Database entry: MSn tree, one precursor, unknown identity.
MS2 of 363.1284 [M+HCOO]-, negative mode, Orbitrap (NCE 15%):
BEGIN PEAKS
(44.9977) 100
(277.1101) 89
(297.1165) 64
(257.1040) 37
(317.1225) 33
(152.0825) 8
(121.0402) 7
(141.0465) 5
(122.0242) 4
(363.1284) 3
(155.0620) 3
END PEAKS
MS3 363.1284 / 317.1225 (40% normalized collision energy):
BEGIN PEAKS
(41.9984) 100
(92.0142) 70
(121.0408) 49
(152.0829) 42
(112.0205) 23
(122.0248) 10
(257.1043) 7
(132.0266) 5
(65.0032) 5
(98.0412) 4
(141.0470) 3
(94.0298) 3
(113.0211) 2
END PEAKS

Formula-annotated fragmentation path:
C14H18F3N4O4-, minus CH2O2 gives C13H16F3N4O2-
Formula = C13H17F3N4O2
Smiles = CC(C(=O)N1CC(C(N)=O)C(C(F)(F)F)C1)c1cnn(C)c1
